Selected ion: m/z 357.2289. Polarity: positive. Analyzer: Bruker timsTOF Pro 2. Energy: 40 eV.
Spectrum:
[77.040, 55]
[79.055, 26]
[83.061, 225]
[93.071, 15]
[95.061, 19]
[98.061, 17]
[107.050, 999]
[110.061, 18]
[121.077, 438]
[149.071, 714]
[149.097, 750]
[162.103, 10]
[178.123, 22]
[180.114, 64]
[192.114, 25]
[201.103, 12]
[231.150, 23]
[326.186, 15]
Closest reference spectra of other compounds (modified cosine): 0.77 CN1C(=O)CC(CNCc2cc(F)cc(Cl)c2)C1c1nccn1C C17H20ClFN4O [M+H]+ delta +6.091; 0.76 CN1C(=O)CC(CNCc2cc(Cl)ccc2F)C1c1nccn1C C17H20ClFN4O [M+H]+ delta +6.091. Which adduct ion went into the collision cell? [M+H]+. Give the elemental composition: C20H28N4O2. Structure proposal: CC(C)Oc1cccc(CNCC2CC(=O)N(C)C2c2nccn2C)c1.
